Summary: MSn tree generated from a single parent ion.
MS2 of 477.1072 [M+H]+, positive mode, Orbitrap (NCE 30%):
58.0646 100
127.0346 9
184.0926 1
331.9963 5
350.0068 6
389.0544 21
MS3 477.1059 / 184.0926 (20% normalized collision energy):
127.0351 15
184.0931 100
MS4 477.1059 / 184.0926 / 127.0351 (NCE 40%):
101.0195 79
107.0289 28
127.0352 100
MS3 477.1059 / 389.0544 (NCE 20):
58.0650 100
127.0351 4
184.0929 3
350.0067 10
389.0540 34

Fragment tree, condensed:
C18H23F2N4O5S2+, minus C4H8O2 gives C14H15F2N4O3S2+
formula	C18H22F2N4O5S2
smiles	CC(Oc1cc(NS(=O)(=O)N2CCC2)nc(SCc2cccc(F)c2F)n1)C(O)CO
